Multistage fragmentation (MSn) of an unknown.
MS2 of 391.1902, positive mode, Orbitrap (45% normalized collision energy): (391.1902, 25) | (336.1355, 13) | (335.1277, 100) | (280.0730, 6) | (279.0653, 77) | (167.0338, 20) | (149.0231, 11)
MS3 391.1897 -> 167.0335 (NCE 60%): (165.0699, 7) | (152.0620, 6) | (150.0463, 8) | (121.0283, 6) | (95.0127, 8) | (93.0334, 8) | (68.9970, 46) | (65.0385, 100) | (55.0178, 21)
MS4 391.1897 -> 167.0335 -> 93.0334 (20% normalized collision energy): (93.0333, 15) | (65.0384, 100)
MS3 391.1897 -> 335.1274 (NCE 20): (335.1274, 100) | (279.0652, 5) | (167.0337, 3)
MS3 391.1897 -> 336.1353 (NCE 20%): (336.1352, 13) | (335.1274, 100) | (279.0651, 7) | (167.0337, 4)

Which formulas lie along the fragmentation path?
C25H27O4+ -(C4H8)-> C21H19O4+
C25H27O4+ -(C4H7)-> C21H20O4+
adduct: [M+H]+
formula: C25H26O4
class: Phenylpropanoids and polyketides > Flavonoids
np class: Shikimates and Phenylpropanoids; Flavonoids; Flavones
smiles: CC(C)=CCc1cc(-c2cc(=O)c3cc(CC=C(C)C)c(O)cc3o2)ccc1O
name: Licoflavone B
main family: Fabaceae
